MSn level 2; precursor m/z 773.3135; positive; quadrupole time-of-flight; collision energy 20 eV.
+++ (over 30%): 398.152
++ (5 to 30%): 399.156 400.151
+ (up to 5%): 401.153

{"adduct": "[2M+Na]+", "neutral_mass": "375.1617", "formula": "C19H25N3O3S"}
